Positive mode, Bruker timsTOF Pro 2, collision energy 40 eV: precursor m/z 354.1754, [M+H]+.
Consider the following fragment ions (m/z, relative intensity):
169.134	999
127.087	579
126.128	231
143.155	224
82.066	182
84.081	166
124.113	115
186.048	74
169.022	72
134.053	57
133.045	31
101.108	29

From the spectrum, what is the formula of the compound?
C18H25ClFN3O
Which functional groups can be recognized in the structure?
tertiary amine; urea; benzene ring; pyrrolidine; aryl fluoride; aryl chloride
What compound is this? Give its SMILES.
CC(C)N1CCC(CNC(=O)NC2CC2c2c(F)cccc2Cl)C1
Name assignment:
3-[2-(2-chloro-6-fluorophenyl)cyclopropyl]-1-{[1-(propan-2-yl)pyrrolidin-3-yl]methyl}urea
